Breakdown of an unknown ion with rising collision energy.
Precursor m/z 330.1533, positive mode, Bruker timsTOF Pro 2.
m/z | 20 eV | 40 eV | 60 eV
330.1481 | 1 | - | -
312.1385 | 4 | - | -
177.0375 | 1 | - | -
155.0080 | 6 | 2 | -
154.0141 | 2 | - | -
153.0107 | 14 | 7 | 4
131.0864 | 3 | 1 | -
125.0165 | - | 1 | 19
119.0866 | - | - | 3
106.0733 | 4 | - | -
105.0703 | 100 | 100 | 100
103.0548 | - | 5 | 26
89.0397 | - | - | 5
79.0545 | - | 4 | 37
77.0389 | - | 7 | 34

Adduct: [M+H]+
Fragments: 105.0703 C8H9+; 103.0548 C8H7+; 79.0545 C6H7+; 77.0389 C6H5+
Formula: C19H23NO2S
Smiles: Cc1ccccc1CCNC(=O)CS(=O)Cc1ccccc1C
